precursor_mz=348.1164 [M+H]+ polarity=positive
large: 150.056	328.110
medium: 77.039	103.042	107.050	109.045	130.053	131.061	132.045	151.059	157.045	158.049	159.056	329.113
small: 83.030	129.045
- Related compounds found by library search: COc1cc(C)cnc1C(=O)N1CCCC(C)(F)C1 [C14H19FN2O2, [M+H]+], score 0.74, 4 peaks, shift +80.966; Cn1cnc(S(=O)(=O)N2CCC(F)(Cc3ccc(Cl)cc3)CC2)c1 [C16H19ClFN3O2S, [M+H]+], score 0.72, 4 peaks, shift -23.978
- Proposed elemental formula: C17H15F2N3O3
- Neutral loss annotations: FH (hydrogen fluoride) to 328.110
- Candidate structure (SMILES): C1CCc2onc(-c3nc(Cc4ccccc4OC(F)F)no3)c2C1
- Annotated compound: 3-(3-{[2-(difluoromethoxy)phenyl]methyl}-1,2,4-oxadiazol-5-yl)-4,5,6,7-tetrahydro-1,2-benzoxazole
- MS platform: Bruker timsTOF Pro 2
- Collision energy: 20/40/60 eV combined
- Collision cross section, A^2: 176.7
